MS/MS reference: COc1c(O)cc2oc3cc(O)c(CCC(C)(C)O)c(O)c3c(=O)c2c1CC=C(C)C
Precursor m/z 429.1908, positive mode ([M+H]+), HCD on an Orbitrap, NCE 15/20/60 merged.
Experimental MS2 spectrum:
high, 30-100% at m/z 299.0551, 355.1172, 411.1798.
mid, 5-30% at m/z 271.0602, 272.0681, 284.0318, 297.0394, 307.0603, 322.0835, 325.0707, 337.1070.
low, 0-5% at m/z 285.0394.
